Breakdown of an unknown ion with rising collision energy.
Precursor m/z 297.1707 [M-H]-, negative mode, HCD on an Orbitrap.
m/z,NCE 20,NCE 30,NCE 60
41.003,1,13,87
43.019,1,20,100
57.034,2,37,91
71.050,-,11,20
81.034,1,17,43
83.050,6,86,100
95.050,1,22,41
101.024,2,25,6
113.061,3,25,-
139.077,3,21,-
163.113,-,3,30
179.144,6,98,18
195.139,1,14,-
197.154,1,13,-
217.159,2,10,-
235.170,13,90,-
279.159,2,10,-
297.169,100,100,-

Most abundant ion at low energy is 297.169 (C16H25O5-); at high energy it is 43.019 (C2H3O-).
Which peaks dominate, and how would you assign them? 235.170 C15H23O2-; 197.154 C12H21O2-; 195.139 C12H19O2-; 179.144 C12H19O-; 163.113 C11H15O-; 139.077 C8H11O2-; 113.061 C6H9O2-; 101.024 C4H5O3-
Formula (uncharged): C16H26O5
Assigned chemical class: Fatty acids and conjugates
Biosynthetic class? Fatty acids > Eicosanoids
Molecule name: 4-Epi-7-epi-brefeldin A seco-acid
Q: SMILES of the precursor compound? C(=CC(O)C1CC(O)CC1C=CCCCC(C)O)C(=O)O
